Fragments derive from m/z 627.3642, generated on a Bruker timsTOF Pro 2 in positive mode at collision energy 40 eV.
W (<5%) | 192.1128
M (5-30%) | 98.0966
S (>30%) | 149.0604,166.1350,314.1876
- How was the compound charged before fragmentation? [2M+H]+
- Neutral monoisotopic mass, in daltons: 313.1790
- Which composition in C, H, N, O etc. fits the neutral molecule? C18H23N3O2
- Annotate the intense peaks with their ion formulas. 314.1876 C18H24N3O2+, 166.1350 C9H16N3+, 149.0604 C9H9O2+, 98.0966 C6H12N+
- Contained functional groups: amide, phenol, benzene ring, piperidine, pyrazole
- Structure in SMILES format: C1CN(C(=O)c2ccc(CC)cc2O)CCC1Cn1cccn1
